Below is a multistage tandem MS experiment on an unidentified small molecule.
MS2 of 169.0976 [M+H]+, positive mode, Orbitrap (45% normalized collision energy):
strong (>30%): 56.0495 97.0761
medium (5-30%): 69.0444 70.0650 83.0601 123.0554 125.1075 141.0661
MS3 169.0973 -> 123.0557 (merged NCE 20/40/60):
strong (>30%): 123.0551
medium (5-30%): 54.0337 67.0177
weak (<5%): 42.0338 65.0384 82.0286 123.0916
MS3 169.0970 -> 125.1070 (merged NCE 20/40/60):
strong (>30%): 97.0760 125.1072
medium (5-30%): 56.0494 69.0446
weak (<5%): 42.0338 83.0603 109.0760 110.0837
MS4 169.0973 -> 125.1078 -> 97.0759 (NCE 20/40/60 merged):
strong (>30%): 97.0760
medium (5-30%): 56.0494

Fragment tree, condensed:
C8H13N2O2+ -(C2H6O)-> C6H7N2O+
C8H13N2O2+ -(CO2)-> C7H13N2+ -(C2H4)-> C5H9N2+
- Elemental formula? C8H12N2O2
- Tentative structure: CCn1nc(C)c(C(=O)O)c1C
- Which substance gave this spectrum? 1-Ethyl-3,5-dimethyl-1H-pyrazole-4-carboxylic acid
